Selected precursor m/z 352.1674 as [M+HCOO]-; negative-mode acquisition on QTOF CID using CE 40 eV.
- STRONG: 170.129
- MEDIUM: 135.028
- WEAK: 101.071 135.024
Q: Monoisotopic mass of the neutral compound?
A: 307.1696
Q: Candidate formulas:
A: C16H22FN3O2 (-1.3 ppm), C18H26ClNO (-3.6 ppm), C9H19F2N9O (+3.7 ppm), C13H23F2N3O3 (-5.0 ppm); 16 CHNOPSFCl formulas within 10 ppm
Q: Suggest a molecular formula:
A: C16H22FN3O2
Q: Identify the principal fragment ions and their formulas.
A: 170.129 C8H16N3O-, 101.071 C4H9N2O-
Q: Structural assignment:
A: NCCNC(=O)C1CCCN(C(=O)Cc2cccc(F)c2)C1
